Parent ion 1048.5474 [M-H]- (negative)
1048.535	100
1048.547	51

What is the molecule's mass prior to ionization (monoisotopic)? 1049.5506
What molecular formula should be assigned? C46H75N13O15
Instrument: Orbitrap ID-X
CE: NCE 20%
